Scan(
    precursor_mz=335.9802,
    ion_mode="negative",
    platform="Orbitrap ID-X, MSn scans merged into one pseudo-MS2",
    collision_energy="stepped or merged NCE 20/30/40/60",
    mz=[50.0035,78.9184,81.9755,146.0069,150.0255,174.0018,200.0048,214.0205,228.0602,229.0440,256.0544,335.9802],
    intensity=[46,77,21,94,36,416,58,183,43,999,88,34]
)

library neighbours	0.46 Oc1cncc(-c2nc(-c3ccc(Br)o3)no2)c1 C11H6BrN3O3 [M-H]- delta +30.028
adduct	[M-H]-
formula	C13H12BrN3OS
neutral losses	BrH (hydrogen bromide) to 256.0544
groups	amide, pyridine, thiophene, aryl bromide
smiles	CCC(=NNC(=O)c1cccnc1)c1ccc(Br)s1
